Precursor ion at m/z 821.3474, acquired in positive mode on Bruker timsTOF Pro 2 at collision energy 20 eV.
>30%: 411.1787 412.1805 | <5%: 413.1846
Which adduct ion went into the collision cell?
[2M+H]+
Provide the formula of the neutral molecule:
C20H22N6O4
